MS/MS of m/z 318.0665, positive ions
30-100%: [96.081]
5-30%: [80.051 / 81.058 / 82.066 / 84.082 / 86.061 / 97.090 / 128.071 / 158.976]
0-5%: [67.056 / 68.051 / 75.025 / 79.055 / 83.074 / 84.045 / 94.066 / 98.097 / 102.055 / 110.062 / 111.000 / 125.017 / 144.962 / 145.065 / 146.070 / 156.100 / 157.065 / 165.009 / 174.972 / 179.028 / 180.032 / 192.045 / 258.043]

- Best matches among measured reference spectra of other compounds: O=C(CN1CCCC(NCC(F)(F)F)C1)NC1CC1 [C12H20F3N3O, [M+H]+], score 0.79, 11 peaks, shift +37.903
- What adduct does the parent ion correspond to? [M+H]+
- What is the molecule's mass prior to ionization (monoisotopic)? 317.0585
- Formulas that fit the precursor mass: C14H17Cl2NO3 (+2.1 ppm), C8H9F2N9OS (-8.4 ppm), C18H11N3OS (-9.6 ppm), C12H10F3N3O4 (-9.8 ppm); 67 CHNOPSFCl formulas within 10 ppm
- Which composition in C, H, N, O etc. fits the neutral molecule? C14H17Cl2NO3
- What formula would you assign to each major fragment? 96.081 C6H10N+, 86.061 C4H8NO+, 82.066 C5H8N+
- Which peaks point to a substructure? 84.082 = tetrahydropyridinium (piperidine type)
- Candidate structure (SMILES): O=C(O)CCN1CCCC(Oc2ccc(Cl)c(Cl)c2)C1
- Which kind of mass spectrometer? Bruker timsTOF Pro 2
- Which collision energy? 60 eV
- Collision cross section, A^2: 171.8
